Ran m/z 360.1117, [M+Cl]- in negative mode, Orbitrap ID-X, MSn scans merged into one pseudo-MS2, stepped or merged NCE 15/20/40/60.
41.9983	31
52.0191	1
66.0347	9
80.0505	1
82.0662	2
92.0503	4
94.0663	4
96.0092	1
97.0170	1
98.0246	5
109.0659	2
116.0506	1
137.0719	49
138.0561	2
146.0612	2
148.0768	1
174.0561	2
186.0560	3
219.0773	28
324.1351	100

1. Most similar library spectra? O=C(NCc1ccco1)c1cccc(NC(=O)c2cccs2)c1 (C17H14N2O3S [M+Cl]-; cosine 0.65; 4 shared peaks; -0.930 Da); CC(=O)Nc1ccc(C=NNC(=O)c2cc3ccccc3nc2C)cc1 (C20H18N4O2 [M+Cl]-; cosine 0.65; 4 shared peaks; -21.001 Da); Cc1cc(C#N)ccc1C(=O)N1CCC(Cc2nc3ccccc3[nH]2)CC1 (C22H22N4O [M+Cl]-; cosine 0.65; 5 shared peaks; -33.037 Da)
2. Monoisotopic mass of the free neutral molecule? 325.1426
3. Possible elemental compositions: C15H23ClF3NO (+0.8 ppm), C18H19N3O3 (-1.1 ppm), C11H25ClN5O2P (-3.5 ppm); 19 CHNOPSFCl formulas within 5 ppm
4. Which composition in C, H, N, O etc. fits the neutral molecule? C18H19N3O3
5. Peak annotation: 324.1351 C18H18N3O3-; 137.0719 C7H9N2O-; 41.9983 CNO-
6. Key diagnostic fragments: 41.9983 = cyanate
7. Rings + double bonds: 11
8. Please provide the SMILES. C1C(=O)N(c2ccccc2)CC1C(=O)Nc1onc2c1CCCC2
9. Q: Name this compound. 5-oxo-1-phenyl-N-(4,5,6,7-tetrahydro-2,1-benzoxazol-3-yl)pyrrolidine-3-carboxamide
